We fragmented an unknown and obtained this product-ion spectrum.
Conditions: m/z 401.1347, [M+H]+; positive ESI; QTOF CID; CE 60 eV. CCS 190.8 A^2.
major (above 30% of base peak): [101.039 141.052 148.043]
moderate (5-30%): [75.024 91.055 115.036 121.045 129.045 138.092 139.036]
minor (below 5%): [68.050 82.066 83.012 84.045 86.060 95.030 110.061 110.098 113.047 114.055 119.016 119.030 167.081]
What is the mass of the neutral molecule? 400.1268
Product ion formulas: 148.043 C5H10NO2S+, 141.052 C8H7F2+, 101.039 C8H5+
Any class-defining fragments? 91.055 = benzyl/tropylium
Molecular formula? C18H22F2N2O4S
double_bond_equivalents: 8
In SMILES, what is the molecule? CC(c1ccc(F)c(F)c1)N(C)C(=O)C1CC(=O)N(C2CCS(=O)(=O)C2)C1
